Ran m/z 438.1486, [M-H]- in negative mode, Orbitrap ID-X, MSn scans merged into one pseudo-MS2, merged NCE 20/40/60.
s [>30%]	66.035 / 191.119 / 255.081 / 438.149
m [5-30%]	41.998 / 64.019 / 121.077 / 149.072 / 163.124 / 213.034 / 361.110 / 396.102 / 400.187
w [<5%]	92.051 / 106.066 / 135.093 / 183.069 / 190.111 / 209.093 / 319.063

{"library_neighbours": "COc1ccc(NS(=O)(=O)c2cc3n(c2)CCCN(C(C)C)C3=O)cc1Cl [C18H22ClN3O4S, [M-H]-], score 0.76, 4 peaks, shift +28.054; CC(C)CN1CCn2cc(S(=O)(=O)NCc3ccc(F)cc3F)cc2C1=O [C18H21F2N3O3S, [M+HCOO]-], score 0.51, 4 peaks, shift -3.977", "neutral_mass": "439.1566", "formula": "C23H25N3O4S", "fragments": "255.081 C11H15N2O3S-, 191.119 C11H15N2O-, 66.035 C4H4N-", "rdbe": "13", "smiles": "CC(C)N1CCCn2cc(S(=O)(=O)Nc3ccc(Oc4ccccc4)cc3)cc2C1=O", "name": "1-OXO-N-(4-PHENOXYPHENYL)-2-(PROPAN-2-YL)-1H,2H,3H,4H,5H-PYRROLO[1,2-A][1,4]DIAZEPINE-8-SULFONAMIDE"}
